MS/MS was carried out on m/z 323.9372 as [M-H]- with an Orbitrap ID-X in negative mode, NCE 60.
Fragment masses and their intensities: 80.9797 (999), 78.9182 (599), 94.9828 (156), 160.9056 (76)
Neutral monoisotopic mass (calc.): 324.9442
Annotate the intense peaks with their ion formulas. 94.9828 C4HNS-
Suggest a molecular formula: C9H12BrNO3S2
RDBE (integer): 4
Identify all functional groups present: sulfonamide; thiophene; aryl bromide
What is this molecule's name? 5-bromo-N-(2-oxolanylmethyl)-2-thiophenesulfonamide
Best-matching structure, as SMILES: O=S(=O)(NCC1CCCO1)c1ccc(Br)s1
